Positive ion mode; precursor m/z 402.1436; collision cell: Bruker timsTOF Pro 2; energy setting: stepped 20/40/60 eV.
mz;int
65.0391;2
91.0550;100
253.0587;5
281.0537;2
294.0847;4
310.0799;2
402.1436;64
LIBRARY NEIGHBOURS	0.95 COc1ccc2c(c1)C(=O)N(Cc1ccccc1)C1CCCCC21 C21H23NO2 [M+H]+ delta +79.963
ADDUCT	[M+H]+
FORMULA	C21H18F3N3O2
FRAGMENTS	294.0847 C14H11F3N3O+; 253.0587 C12H8F3N2O+
SMILES	Cc1cc(=O)c(C(=O)N(C)Cc2ccccc2)nn1-c1ccccc1C(F)(F)F
